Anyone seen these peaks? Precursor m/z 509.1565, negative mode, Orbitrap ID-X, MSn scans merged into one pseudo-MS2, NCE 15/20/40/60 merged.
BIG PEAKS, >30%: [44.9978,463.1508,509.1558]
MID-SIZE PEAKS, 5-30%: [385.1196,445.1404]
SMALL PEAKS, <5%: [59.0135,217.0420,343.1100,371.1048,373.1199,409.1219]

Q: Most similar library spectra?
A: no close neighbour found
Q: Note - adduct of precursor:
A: [M+HCOO]-
Q: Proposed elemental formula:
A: C24H29ClO7
Q: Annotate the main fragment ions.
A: 463.1508 C24H28ClO7-; 445.1404 C24H26ClO6-; 385.1196 C22H22ClO4-; 373.1199 C21H22ClO4-; 59.0135 C2H3O2-
Q: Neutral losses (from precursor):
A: CH2O2 (formic acid from the adduct) to 463.1508
Q: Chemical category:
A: Benzene and substituted derivatives
Q: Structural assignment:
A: OCC1OC(c2ccc(Cl)c(Cc3ccc(OCCOC4CC4)cc3)c2)C(O)C(O)C1O
Q: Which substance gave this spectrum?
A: Bexagliflozin
